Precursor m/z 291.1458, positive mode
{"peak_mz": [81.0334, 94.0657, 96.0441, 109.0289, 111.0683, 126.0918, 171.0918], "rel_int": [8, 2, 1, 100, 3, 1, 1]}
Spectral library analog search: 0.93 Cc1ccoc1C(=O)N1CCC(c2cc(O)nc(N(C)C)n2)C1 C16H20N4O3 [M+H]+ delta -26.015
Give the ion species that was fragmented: [M+H]+
Formula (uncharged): C14H18N4O3
Functional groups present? amide; methoxy; pyrrolidine; furan
Q: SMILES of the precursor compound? COC1CN(C(=O)c2coc(C)c2)CC1c1cn(C)nn1
Instrument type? Bruker timsTOF Pro 2
Collision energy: 40 eV
Collision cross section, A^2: 165.6
